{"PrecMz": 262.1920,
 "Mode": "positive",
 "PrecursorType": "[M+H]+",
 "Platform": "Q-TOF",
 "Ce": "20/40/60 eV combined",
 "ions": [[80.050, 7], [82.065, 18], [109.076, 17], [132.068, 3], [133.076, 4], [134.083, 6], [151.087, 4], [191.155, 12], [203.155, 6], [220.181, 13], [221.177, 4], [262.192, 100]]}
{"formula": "C15H23N3O", "groups": "amide, pyrimidine", "smiles": "CC(=O)N1CCc2nc(CCC(C)(C)C)ncc2C1"}
